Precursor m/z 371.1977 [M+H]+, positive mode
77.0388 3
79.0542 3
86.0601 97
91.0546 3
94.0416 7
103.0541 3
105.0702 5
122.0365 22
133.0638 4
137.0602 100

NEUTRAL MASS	370.1893
FORMULA	C21H26N2O4
FRAGMENTS	137.0602 C8H9O2+; 122.0365 C7H6O2+; 86.0601 C4H8NO+
SMILES	CCNC(=O)COc1ccc(CNC2c3ccccc3CC2O)cc1OC
NAME	N-ethyl-2-[4-({[(1S,2R)-2-hydroxy-2,3-dihydro-1H-inden-1-yl]amino}methyl)-2-methoxyphenoxy]acetamide
INSTRUMENT	Bruker timsTOF Pro 2
COLLISION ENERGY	60 eV
CCS	187.8
